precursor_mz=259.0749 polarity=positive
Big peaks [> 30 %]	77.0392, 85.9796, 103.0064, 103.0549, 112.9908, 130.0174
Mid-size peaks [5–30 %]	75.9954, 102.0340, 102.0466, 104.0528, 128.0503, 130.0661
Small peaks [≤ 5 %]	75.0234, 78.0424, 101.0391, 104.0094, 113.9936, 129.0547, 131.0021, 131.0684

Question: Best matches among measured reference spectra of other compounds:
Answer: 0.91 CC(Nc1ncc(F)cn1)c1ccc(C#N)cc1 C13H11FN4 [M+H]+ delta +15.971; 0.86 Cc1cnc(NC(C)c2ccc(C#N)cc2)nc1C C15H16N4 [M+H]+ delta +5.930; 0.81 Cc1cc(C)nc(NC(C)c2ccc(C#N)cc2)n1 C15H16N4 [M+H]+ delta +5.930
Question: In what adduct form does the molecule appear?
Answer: [M+H]+
Question: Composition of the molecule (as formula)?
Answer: C13H11ClN4
Question: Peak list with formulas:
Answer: 112.9908 C4H2ClN2+, 103.0549 C8H7+, 77.0392 C6H5+
Question: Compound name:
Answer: 4-{1-[(5-chloropyrimidin-2-yl)amino]ethyl}benzonitrile
Question: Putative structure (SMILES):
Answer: CC(Nc1ncc(Cl)cn1)c1ccc(C#N)cc1
Question: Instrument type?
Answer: Bruker timsTOF Pro 2
Question: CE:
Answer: 60 eV
Question: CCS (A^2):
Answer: 161.3
